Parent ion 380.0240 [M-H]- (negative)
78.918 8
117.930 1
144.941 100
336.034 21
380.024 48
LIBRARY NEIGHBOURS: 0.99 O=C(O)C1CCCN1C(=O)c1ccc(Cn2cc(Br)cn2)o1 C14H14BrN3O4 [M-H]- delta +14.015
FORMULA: C15H16BrN3O4
FRAGMENTS: 336.034 C14H15BrN3O2-; 144.941 C3H2BrN2-; 78.918 Br-
DIAGNOSTIC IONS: 78.918 = bromide
RDBE: 9
SMILES: O=C(O)C1CCCCN1C(=O)c1ccc(Cn2cc(Br)cn2)o1
INSTRUMENT: Bruker timsTOF Pro 2
COLLISION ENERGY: 20/40/60 eV combined
CCS: 187.8
